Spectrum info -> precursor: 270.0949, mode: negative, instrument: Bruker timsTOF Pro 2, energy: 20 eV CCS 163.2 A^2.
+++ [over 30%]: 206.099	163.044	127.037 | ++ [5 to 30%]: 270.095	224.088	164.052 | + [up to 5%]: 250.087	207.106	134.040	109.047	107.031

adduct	[M-H]-
neutral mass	271.1020
formula	C13H15F2NO3
fragments	224.088 C12H12F2NO-; 207.106 C12H14FNO-; 206.099 C12H13FNO-; 164.052 C9H7FNO-; 163.044 C9H6FNO-; 127.037 C7H5F2-
smiles	CCCN(CC(=O)O)C(=O)c1cc(F)c(C)cc1F
